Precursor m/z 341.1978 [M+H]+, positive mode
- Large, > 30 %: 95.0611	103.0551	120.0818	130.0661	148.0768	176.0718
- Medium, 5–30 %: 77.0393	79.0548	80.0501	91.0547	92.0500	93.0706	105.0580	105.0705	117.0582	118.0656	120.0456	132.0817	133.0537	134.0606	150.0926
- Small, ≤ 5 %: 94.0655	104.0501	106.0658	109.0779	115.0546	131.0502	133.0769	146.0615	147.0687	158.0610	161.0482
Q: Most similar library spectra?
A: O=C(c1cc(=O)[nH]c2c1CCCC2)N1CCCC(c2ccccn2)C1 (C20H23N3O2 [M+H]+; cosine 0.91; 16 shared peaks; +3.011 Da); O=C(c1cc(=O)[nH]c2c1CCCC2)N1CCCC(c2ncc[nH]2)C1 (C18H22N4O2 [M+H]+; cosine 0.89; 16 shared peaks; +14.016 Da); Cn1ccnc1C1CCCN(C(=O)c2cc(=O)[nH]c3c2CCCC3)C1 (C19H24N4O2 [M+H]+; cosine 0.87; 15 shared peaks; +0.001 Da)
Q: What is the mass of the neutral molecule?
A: 340.1899
Q: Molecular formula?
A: C19H24N4O2
Q: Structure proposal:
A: Cn1cc(C2CCCN(C(=O)c3cc(=O)[nH]c4c3CCCC4)C2)cn1
Q: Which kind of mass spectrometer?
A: Bruker timsTOF Pro 2
Q: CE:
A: 60 eV
Q: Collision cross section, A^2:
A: 177.8
